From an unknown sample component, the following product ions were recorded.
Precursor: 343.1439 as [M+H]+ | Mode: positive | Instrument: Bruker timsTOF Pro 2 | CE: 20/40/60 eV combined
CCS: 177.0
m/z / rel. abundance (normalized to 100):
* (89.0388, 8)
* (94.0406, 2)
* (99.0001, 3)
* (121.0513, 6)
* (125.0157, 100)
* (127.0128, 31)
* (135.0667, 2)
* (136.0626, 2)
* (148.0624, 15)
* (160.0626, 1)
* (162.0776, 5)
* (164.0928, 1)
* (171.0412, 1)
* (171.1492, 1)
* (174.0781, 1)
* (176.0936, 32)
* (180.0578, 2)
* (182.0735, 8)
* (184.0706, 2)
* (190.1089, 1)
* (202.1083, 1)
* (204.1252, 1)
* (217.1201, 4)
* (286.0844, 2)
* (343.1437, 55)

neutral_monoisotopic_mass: 342.1360. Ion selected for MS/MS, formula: C17H20ClN6+. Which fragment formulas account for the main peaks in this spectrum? 176.0936 C8H10N5+, 148.0624 C6H6N5+, 125.0157 C7H6Cl+. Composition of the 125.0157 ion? C7H6Cl+. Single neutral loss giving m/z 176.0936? C9H10ClN. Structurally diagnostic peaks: 125.0157 = chlorobenzyl. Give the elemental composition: C17H19ClN6. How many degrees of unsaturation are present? 11. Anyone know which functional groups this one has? tertiary amine; aniline nitrogen; benzene ring; aryl chloride. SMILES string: Clc1ccc(CN2CCCN(c3nccn4cnnc34)CC2)cc1. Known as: 1-[(4-chlorophenyl)methyl]-4-{[1,2,4]triazolo[4,3-a]pyrazin-8-yl}-1,4-diazepane.
